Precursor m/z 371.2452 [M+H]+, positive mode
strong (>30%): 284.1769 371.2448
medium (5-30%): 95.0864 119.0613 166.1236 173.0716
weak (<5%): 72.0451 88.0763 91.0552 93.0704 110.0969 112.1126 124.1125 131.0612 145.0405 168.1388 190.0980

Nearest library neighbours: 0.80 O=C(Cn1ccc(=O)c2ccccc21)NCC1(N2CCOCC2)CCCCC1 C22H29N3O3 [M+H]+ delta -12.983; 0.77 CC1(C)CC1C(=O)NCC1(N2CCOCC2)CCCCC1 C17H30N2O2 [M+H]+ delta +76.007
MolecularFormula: C21H30N4O2
Can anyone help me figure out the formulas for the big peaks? 284.1769 C17H22N3O+; 173.0716 C10H9N2O+; 166.1236 C10H16NO+; 119.0613 C7H7N2+; 95.0864 C7H11+; 93.0704 C7H9+; 72.0451 C3H6NO+
Structure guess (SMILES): O=C(CCn1cnc2ccccc21)NCC1(N2CCOCC2)CCCCC1
Which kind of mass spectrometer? Bruker timsTOF Pro 2
Which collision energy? 20/40/60 eV combined
Collision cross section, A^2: 176.8
